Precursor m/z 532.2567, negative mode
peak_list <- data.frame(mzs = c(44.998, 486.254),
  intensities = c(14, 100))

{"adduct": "[M+HCOO]-", "formula": "C28H33N5O3", "name": "2-[4-(diethylamino)-7-phenyl-5H-pyrrolo[3,2-d]pyrimidin-5-yl]-N-[2-(3,4-dimethoxyphenyl)ethyl]acetamide", "smiles": "CCN(CC)c1ncnc2c(-c3ccccc3)cn(CC(=O)NCCc3ccc(OC)c(OC)c3)c12", "instrument": "Orbitrap ID-X", "collision_energy": "NCE 15"}
